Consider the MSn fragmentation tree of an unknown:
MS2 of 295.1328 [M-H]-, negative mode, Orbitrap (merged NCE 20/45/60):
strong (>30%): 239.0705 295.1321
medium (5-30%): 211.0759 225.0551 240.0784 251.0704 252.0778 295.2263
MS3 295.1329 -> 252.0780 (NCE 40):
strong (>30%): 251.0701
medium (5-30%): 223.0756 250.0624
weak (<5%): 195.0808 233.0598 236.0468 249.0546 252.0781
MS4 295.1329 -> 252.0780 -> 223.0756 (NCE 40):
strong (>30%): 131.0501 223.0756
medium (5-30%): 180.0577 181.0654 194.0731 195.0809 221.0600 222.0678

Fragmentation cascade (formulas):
C19H19O3- -(C3H7)-> C16H12O3- -(CHO)-> C15H11O2-
What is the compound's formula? C19H20O3. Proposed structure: CC(C)=CCc1c(O)cc2oc3cc(C)cc(O)c3c2c1C. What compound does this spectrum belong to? 3,9-dimethyl-8-(3-methylbut-2-enyl)dibenzouran-1,7-diol.
